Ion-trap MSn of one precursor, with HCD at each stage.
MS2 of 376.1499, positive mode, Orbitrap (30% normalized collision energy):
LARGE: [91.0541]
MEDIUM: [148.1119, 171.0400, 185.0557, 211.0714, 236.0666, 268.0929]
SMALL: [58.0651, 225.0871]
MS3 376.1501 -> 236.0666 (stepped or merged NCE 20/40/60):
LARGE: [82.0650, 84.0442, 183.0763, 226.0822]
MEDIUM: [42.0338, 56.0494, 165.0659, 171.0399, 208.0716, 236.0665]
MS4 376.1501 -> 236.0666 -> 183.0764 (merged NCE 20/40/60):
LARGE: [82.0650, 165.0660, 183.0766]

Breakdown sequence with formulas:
C18H22N3O6+ -(C8H12O2)-> C10H10N3O4+
Q: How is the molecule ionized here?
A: [M+H]+
Q: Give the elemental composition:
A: C18H21N3O6
Q: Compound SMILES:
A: c1ccccc1COC(=O)NC(C)(C)c1nc(C(=O)OC)c(O)c(=O)n1C
